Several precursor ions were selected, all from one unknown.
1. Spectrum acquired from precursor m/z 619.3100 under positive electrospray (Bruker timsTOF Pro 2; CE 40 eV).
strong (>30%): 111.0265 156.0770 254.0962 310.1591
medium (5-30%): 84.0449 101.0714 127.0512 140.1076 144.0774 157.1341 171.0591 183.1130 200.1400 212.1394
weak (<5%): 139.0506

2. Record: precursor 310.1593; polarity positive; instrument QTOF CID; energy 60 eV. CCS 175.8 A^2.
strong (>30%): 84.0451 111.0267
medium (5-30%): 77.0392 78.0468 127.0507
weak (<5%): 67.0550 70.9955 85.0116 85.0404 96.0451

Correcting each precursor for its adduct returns 309.1514 from 619.3100 as [2M+H]+, 309.1520 from 310.1593 as [M+H]+.
FORMULA: C15H23N3O2S
FRAGMENTS: from the [M+H]+ precursor, 127.0507 C5H7N2O2+, 111.0267 C6H7S+, 85.0404 C3H5N2O+, 84.0451 C4H6NO+, 78.0468 C6H6+
SMILES: Cc1ccc(CNC(=O)NC2CC(=O)N(C(C)(C)C)C2)s1
NAME: 1-(1-tert-butyl-5-oxopyrrolidin-3-yl)-3-[(5-methylthiophen-2-yl)methyl]urea
